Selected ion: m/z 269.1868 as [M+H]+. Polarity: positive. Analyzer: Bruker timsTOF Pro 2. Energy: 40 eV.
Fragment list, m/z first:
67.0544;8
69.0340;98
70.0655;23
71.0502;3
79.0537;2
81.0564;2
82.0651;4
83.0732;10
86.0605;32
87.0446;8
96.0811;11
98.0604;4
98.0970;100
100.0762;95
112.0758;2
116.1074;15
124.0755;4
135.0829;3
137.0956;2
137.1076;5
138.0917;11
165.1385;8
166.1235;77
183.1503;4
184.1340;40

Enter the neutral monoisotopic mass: 268.1787. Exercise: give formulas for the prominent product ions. 100.0762 C5H10NO+, 98.0970 C6H12N+, 69.0340 C4H5O+. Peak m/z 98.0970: C6H12N+. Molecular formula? C14H24N2O3. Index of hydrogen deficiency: 4. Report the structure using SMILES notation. CN(CC1(O)CCC1)C(=O)CCCNC(=O)C1CC1.
